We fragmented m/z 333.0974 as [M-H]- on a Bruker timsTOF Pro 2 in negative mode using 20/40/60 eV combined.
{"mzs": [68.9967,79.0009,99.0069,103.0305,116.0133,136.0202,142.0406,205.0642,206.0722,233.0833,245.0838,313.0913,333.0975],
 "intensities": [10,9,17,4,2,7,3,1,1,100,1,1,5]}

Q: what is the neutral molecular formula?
C16H13F3N4O
Major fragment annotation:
233.0833 C14H9N4-, 142.0406 C8H4N3-, 136.0202 C7H3FNO-, 103.0305 C6H3N2-, 99.0069 C2H2F3O-, 79.0009 C2HF2O-, 68.9967 CF3-
What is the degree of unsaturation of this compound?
11
Enter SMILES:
FC(F)(F)COc1ncccc1CNc1ncnc2ccccc12
